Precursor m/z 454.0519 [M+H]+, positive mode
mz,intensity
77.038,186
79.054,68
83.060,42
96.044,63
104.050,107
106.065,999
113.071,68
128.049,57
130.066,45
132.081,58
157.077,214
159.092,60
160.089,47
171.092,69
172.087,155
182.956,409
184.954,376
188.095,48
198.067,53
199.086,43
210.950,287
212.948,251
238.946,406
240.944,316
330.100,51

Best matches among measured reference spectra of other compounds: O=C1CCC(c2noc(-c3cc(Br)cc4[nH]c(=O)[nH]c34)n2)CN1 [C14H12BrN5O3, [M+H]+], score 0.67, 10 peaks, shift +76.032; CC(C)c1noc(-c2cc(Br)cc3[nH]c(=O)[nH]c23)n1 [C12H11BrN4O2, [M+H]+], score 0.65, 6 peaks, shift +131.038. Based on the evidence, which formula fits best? C20H16BrN5O3. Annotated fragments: 210.950 C7H4BrN2O+; 182.956 C6H4BrN2+; 172.087 C10H10N3+; 106.065 C7H8N+; 104.050 C7H6N+; 96.044 C5H6NO+; 79.054 C6H7+; 77.038 C6H5+. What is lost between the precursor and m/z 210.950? C13H13N3O2. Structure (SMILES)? O=C1CCC(c2noc(-c3cc(Br)cc4[nH]c(=O)[nH]c34)n2)CN1c1ccccc1. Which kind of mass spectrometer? Bruker timsTOF Pro 2. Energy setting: 60 eV. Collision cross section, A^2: 189.1.
